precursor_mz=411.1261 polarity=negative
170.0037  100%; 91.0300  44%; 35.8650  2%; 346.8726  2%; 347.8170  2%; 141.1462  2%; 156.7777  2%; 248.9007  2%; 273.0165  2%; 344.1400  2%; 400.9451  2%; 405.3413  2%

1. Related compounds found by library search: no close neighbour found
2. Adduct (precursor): [M+Cl]-
3. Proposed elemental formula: C18H24N4O3S
4. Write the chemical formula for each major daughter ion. 170.0037 C5H4N3O2S-; 91.0300 C5H3N2-
5. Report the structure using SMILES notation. NS(=O)(=O)c1ccc(NCc2ccccc2CN2CCC(O)CC2)nc1
6. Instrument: Bruker timsTOF Pro 2
7. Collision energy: 60 eV
8. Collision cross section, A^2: 196.9
